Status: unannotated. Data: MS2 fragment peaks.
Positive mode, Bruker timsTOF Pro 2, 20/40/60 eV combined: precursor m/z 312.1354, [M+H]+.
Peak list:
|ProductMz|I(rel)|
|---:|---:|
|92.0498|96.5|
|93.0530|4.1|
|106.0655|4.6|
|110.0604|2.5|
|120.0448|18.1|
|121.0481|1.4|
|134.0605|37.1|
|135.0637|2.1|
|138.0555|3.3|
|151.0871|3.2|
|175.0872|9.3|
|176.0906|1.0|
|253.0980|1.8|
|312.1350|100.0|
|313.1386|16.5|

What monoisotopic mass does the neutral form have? 311.1270. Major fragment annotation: 134.0605 C8H8NO+, 120.0448 C7H6NO+, 92.0498 C6H6N+. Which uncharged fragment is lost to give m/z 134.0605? C9H10N2O2. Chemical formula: C17H17N3O3. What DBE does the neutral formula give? 11. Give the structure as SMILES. CNC(=O)C1CN(C(=O)c2cccc(C)n2)c2ccccc2O1.
